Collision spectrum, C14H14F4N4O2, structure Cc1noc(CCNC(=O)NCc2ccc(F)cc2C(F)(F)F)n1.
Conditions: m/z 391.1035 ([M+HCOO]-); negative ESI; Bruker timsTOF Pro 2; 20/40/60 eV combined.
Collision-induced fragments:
235.050 100 C9H7F4N2O-
247.050 64 C10H7F4N2O-
218.023 21 C9H4F4NO-
215.043 16
345.097 14 C14H13F4N4O2-
163.018 8 C7H3F4-
198.017 8 C9H3F3NO-
97.040 7 C4H5N2O-
CCS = 197.8
